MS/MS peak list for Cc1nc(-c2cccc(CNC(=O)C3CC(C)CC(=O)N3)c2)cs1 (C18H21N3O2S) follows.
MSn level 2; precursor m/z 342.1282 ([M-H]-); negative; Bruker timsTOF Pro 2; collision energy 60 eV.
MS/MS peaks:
peaks <- data.frame(mz = c(97.0666, 110.0614, 133.0117, 146.0194, 158.0059, 160.0218, 162.0386, 188.0174, 204.0502),
  rel = c(21, 156, 77, 843, 93, 167, 1000, 88, 26),
  ann = c("C6H9O-", "C6H8NO-", NA, NA, "C9H4NS-", "C9H6NS-", "C9H8NS-", NA, NA))
